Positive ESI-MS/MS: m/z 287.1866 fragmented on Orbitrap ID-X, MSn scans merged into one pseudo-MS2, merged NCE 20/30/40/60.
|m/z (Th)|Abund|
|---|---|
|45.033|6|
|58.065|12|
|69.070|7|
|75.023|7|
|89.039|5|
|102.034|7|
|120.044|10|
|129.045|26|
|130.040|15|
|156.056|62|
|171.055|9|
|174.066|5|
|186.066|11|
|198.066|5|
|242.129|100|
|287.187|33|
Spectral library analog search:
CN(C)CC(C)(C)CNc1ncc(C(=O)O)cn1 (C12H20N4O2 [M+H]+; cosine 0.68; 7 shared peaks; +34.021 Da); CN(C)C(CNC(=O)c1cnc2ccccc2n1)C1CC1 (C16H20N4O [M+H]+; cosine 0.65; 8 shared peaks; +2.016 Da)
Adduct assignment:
[M+H]+
Possible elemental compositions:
C16H22N4O (-0.1 ppm), C8H24ClFN8 (-1.1 ppm), C13H23FN4O2 (-4.1 ppm), C11H22F4N4 (+4.4 ppm), C15H26O5 (+4.5 ppm); 6 CHNOPSFCl formulas within 5 ppm
Best-fit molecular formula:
C16H22N4O
Main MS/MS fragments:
242.129 C14H16N3O+; 156.056 C9H6N3+; 129.045 C8H5N2+
Neutral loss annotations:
C2H7N (dimethylamine or ethylamine) to 242.129
Groups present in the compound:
amide, tertiary amine, benzene ring
Resolved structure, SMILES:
CC(C)C(CN(C)C)NC(=O)c1nncc2ccccc12
